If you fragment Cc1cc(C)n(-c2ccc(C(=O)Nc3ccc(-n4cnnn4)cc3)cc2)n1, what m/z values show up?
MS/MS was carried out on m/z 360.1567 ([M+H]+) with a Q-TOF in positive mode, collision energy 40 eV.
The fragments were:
TALL, above 30% of base peak at m/z 332.152 / 199.087 [C12H11N2O+] / 173.108 [C11H13N2+] / 172.100 [C11H12N2+] / 132.056.
MEDIUM, 5-30% at m/z 292.121 / 171.092 [C11H11N2+] / 159.058 / 158.061 / 144.081 / 133.067 / 130.065 / 117.058 / 105.045.
SHORT, below 5% at m/z 185.072 [C11H9N2O+] / 103.054.
CCS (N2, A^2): 179.8
